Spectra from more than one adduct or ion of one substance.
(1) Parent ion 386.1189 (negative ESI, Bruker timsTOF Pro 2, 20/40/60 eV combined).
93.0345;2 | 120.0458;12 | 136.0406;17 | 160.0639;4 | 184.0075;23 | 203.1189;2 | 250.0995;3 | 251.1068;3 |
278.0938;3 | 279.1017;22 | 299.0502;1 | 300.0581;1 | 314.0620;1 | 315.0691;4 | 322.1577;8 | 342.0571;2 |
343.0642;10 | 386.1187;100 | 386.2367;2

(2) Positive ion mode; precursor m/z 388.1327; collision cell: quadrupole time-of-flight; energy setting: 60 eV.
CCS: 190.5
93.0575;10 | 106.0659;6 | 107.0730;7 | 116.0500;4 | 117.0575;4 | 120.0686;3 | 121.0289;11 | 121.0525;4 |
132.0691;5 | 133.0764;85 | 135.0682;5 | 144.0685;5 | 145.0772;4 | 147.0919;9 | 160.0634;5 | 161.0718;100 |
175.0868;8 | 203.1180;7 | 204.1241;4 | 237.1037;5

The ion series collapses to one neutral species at 387.1262 from 386.1189 as [M-H]-, 387.1254 from 388.1327 as [M+H]+.
Q: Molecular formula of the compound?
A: C19H21N3O4S
Q: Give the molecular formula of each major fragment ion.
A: from the [M+H]+ precursor, 175.0868 C10H11N2O+; 161.0718 C9H9N2O+; 147.0919 C9H11N2+; 133.0764 C8H9N2+; 93.0575 C6H7N+
Q: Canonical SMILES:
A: C(N)(=O)c1ccc(S(=O)(=O)Nc2ccc3c(c2)CCC(=O)N3CCC)cc1
